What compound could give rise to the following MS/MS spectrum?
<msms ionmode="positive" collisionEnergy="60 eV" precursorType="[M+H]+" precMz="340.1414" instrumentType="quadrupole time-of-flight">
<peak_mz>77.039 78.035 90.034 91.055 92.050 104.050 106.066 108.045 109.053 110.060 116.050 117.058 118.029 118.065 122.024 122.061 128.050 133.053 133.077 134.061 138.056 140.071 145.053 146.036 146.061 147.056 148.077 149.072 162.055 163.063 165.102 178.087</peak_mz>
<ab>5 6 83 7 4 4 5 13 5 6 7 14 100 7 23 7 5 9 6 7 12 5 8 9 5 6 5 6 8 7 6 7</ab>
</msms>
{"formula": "C17H17N5O3", "smiles": "COc1ccc(C2OCCC2NC(=O)c2ccc3[nH]nnc3c2)cn1"}
